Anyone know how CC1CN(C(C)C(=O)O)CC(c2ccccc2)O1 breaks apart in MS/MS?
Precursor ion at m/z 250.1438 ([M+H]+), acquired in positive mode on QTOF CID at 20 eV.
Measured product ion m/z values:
peaks <- data.frame(x = c(84.082, 102.092, 105.071, 120.082, 130.087, 132.082, 146.097, 159.106, 177.116, 186.128, 192.103, 204.139, 232.134, 250.144),
  rel = c(2, 2, 3, 5, 3, 17, 7, 8, 72, 3, 5, 11, 8, 100))
Collision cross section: 160.7
